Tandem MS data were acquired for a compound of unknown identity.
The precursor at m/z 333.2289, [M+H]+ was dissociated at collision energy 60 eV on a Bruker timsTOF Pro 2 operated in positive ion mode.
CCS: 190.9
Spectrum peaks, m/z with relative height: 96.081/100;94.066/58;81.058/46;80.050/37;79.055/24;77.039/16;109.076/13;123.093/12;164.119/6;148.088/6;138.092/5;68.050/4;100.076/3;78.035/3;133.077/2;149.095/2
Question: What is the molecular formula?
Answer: C18H28N4O2
Question: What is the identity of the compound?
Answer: 3-{1-[(5-tert-butyl-1,3-oxazol-2-yl)methyl]-3,5-dimethyl-1H-pyrazol-4-yl}-4-methylmorpholine
Question: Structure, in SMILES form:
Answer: Cc1nn(Cc2ncc(C(C)(C)C)o2)c(C)c1C1COCCN1C
